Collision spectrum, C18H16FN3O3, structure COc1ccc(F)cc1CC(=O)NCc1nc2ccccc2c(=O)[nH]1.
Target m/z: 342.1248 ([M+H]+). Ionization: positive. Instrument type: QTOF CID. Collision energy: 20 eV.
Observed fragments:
>30%: [176.0822 [C9H10N3O+] 342.1252 [C18H17FN3O3+]]
5-30%: [139.0554 [C8H8FO+] 324.1143 [C18H15FN3O2+]]
CCS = 178.7
